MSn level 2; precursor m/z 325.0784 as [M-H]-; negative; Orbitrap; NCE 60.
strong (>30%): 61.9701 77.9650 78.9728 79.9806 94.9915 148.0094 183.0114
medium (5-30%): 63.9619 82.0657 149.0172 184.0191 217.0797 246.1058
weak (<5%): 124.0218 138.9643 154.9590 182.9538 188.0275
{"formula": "C13H18N4O2S2", "smiles": "NS(=O)(=O)NCC1CCCN(c2nc3ccccc3s2)C1"}
